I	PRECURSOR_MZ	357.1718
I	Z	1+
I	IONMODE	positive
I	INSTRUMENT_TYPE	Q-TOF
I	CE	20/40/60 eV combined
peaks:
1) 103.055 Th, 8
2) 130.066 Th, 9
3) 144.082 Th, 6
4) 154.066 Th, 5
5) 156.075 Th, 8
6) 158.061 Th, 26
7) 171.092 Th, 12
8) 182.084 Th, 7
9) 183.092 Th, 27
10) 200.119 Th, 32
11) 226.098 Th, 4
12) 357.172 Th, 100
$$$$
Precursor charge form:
[M+H]+
What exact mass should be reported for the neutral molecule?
356.1637
What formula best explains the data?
C22H20N4O
Can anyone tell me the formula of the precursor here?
C22H21N4O+
Key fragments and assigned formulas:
200.119 C12H14N3+, 183.092 C12H11N2+, 158.061 C10H8NO+
Calc. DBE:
15
Give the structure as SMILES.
Cc1ccc2cc(C(=O)N3CCc4c(cnn4-c4ccccc4)C3)[nH]c2c1
